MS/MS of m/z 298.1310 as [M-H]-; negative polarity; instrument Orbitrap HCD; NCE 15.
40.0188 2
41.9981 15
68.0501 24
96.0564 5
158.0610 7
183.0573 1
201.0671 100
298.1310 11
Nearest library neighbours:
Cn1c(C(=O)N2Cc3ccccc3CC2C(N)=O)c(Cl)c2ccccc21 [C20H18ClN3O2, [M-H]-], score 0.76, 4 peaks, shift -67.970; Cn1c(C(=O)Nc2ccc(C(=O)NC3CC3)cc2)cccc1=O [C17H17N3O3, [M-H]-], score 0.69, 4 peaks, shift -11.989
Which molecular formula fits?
C15H17N5O2
Exercise: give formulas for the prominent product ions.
201.0671 C11H9N2O2-; 158.0610 C10H8NO-; 96.0564 C4H6N3-; 41.9981 CNO-
Structure, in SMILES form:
CCn1nncc1C(=O)N1Cc2ccccc2CC1C(N)=O
